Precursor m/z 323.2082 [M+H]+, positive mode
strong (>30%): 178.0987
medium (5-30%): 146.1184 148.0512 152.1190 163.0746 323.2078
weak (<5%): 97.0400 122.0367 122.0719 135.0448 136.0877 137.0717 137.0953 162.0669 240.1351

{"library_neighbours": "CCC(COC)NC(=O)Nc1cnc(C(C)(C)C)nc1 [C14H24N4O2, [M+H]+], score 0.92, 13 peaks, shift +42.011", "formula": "C16H26N4O3", "smiles": "c1(NC(=O)NCC2(CCO)CCOC2)cnc(C(C)(C)C)nc1", "name": "1-(2-tert-butylpyrimidin-5-yl)-3-{[3-(2-hydroxyethyl)oxolan-3-yl]methyl}urea", "instrument": "Bruker timsTOF Pro 2", "collision_energy": "stepped 20/40/60 eV", "ccs": "183.5"}
